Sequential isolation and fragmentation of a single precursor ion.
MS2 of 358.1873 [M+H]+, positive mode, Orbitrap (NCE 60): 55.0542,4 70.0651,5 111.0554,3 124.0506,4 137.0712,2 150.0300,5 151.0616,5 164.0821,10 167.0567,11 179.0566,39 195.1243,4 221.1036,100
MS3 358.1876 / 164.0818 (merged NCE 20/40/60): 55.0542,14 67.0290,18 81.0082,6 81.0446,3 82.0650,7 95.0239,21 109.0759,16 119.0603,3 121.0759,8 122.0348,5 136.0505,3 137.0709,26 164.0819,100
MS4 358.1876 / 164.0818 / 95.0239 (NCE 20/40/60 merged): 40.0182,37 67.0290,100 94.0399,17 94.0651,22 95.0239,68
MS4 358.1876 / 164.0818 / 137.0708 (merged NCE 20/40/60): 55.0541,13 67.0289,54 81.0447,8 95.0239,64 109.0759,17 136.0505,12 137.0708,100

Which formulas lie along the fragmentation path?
C18H24N5O3+, minus C10H14N2O2 gives C8H10N3O+, minus CHN gives C7H9N2O+
formula	C18H23N5O3
smiles	COc1ccc(NC(=O)Nc2cnc(OC)nc2N2CCCC2)c(C)c1
